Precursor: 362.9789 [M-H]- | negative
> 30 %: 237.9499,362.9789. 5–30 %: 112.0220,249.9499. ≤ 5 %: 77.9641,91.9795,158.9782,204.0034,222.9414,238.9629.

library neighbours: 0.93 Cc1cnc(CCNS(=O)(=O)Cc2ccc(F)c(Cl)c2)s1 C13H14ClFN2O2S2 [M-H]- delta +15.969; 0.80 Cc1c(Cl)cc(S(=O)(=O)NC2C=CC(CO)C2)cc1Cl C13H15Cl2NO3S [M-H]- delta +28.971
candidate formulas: C13H14Cl2N2O2S2 (-3.3 ppm), C10H8F4O8S (-3.9 ppm), C9H7ClF2N8S2 (-8.2 ppm); 167 CHNOPSFCl formulas within 10 ppm
formula: C13H14Cl2N2O2S2
fragments: 249.9499 C8H6Cl2NO2S-; 237.9499 C7H6Cl2NO2S-; 112.0220 C5H6NS-
rdbe: 7
smiles: Cc1cnc(CCNS(=O)(=O)Cc2cc(Cl)cc(Cl)c2)s1
instrument: Bruker timsTOF Pro 2
collision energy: 20 eV
ccs: 190.0
